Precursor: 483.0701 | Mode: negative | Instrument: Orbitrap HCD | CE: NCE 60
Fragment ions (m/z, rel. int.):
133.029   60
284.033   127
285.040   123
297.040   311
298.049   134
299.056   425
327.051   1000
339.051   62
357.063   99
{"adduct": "[M+Cl]-", "formula": "C21H20O11", "smiles": "O=c1cc(-c2ccc(O)c(O)c2)oc2c(C3OC(CO)C(O)C(O)C3O)c(O)cc(O)c12", "name": "Orientin"}
